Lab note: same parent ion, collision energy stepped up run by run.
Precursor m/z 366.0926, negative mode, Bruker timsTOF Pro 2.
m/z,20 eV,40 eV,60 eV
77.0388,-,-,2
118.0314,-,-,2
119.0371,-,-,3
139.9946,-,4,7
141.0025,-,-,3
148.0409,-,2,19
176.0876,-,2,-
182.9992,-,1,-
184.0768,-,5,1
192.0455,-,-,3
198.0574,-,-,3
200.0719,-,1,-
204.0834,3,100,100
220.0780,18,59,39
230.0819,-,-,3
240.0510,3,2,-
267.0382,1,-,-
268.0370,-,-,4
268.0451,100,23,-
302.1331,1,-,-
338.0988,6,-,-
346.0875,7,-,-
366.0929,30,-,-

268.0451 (C12H11FNO3S-) dominates at low energy and 204.0834 (C12H11FNO-) at high energy.
Q: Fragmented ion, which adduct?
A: [M-H]-
Q: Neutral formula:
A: C16H18FN3O4S
Q: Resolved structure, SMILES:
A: O=C1CN(S(=O)(=O)c2ccc(C(=O)N3CCC=C(F)C3)cc2)CCN1
Q: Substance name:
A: 4-[4-(5-fluoro-1,2,3,6-tetrahydropyridine-1-carbonyl)benzenesulfonyl]piperazin-2-one
